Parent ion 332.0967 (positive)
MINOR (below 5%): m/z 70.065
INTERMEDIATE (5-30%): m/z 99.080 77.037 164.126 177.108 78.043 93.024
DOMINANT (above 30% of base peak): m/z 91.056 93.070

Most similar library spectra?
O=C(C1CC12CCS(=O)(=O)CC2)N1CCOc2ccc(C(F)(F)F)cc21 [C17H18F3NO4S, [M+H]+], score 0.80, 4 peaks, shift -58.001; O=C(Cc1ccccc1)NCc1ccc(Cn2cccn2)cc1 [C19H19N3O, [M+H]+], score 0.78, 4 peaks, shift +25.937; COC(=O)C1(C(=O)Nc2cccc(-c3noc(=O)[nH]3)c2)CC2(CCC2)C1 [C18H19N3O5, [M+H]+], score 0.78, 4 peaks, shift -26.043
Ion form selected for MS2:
[M+H-H2O]+
Formula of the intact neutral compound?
C17H19NO5S
Main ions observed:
93.070 C7H9+, 91.056 C7H7+, 77.037 C6H5+
Diagnostic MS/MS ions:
91.056 = benzyl/tropylium; 77.037 = phenyl
Which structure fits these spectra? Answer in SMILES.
COc1ccc(C)cc1S(=O)(=O)NCc1ccccc1CC(=O)O
Instrument:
Bruker timsTOF Pro 2
CE:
40 eV
CCS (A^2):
178.2
